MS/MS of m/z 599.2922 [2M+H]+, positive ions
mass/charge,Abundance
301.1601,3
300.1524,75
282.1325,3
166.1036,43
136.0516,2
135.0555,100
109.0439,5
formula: C17H18FN3O
precursor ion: C34H37F2N6O2+
fragments: 135.0555 C7H7N2O+, 109.0439 C7H6F+
smiles: C1CC1(Cc1ccc(F)cc1)NC(=O)c1n[nH]c2c1CCC2
instrument: Bruker timsTOF Pro 2
collision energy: 20/40/60 eV combined
ccs: 243.6
